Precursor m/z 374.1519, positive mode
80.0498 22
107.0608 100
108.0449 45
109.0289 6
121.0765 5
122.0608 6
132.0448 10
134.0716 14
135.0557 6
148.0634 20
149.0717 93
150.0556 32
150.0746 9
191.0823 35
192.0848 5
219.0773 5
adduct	[M+H]+
formula	C19H20FN3O4
fragments	148.0634 C8H8N2O+; 132.0448 C8H6NO+; 121.0765 C7H9N2+
rdbe	11
smiles	CC(=O)Nc1cc(NC(C)=O)cc(C(=O)NCCOc2ccccc2F)c1
name	3,5-diacetamido-N-[2-(2-fluorophenoxy)ethyl]benzamide
instrument	Bruker timsTOF Pro 2
collision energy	60 eV
ccs	196.1
